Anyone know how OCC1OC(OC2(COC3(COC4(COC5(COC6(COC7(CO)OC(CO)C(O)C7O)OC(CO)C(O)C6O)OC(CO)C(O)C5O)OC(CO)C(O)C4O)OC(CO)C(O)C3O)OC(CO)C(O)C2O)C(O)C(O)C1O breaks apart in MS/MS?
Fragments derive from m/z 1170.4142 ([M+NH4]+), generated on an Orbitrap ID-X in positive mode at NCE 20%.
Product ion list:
Mass:
127.0388,145.0489,163.0600,271.0809,289.0917,325.1128
intensity:
9,30,13,10,17,100
annotation:
C6H7O3+,C6H9O4+,C6H11O5+,-,C12H17O8+,C12H21O10+
